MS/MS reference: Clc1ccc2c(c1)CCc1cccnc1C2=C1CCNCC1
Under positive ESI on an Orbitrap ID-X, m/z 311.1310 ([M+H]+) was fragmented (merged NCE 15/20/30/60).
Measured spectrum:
243.1037=0.12 (C18H13N+);244.1115=0.08 (C18H14N+);258.1272=0.44 (C19H16N+);259.1353=0.42 (C19H17N+);267.0804=0.07 (C17H14ClN+);282.1046=0.09 (C18H17ClN+);294.1044=0.16 (C19H17ClN+);311.1309=1.00 (C19H20ClN2+)
